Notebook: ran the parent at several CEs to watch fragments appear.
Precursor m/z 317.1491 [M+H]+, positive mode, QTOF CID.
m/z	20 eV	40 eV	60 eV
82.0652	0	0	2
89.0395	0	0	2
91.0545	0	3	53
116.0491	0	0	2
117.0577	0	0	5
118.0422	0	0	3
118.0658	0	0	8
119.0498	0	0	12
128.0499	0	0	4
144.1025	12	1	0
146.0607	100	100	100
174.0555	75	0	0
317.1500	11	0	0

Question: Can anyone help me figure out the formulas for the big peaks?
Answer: 174.0555 C10H8NO2+; 146.0607 C9H8NO+; 144.1025 C7H14NO2+; 119.0498 C8H7O+; 91.0545 C7H7+
Question: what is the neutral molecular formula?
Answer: C17H20N2O4
Question: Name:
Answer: 2-{1-[2-(1-oxo-2,3-dihydro-1H-isoindol-2-yl)acetyl]piperidin-4-yl}acetic acid
Question: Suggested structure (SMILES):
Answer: O=C(O)CC1CCN(C(=O)CN2Cc3ccccc3C2=O)CC1
